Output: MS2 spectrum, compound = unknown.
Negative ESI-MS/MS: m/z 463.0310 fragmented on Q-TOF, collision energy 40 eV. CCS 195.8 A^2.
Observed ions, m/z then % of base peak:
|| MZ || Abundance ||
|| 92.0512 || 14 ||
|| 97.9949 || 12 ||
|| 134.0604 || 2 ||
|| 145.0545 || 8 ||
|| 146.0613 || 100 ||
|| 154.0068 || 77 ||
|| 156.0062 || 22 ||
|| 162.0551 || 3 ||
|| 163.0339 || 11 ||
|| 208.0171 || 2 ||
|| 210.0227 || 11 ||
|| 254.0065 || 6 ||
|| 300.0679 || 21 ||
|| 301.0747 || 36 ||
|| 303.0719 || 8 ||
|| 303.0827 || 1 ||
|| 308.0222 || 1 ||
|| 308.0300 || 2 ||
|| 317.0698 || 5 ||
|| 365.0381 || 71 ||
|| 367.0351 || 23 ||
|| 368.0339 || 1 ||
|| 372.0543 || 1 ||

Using [M-H]-, the arithmetic 463.0310 + 1.0073 gives 464.0383 Da for M.
Accurate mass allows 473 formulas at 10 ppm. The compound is C19H17ClN4O4S2 (+0.7 ppm, 13 rings plus double bonds).
Main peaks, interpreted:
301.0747 C16H14ClN2O2-, loss of C3H2N2O2S2
254.0065 C9H8N3O2S2-, loss of C10H8ClNO2
210.0227 C9H8NO3S-, loss of C10H8ClN3OS
154.0068 C7H5ClNO-, loss of C12H11N3O3S2
146.0613 C9H8NO-, loss of C10H8ClN3O3S2
97.9949 C3H2N2S-, loss of C16H14ClN2O4S
92.0512 C6H6N-, loss of C13H10ClN3O4S2
Our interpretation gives 3-[(4-chlorophenyl)formamido]-N-{4-[(1,3-thiazol-2-yl)sulfamoyl]phenyl}propanamide (C19H17ClN4O4S2): O=C(CCNC(=O)c1ccc(Cl)cc1)Nc1ccc(S(=O)(=O)Nc2nccs2)cc1
